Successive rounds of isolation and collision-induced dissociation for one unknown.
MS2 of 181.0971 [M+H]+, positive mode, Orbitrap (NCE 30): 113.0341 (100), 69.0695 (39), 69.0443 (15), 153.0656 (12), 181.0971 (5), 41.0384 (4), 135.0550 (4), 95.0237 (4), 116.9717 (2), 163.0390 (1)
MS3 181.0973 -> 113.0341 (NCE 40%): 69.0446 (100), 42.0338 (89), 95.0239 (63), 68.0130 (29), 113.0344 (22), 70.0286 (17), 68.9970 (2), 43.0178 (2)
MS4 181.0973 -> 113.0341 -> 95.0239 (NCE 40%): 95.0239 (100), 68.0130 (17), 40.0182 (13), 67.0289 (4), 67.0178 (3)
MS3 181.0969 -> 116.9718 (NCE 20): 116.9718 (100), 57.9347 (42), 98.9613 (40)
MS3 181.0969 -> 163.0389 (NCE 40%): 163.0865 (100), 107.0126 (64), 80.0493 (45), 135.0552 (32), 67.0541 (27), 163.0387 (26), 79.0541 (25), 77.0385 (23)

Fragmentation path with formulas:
C9H13N2O2+ -(C5H8)-> C4H5N2O2+ -(H2O)-> C4H3N2O+
Q: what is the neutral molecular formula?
C9H12N2O2
Which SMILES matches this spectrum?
O=C(O)c1cnn(C2CCCC2)c1
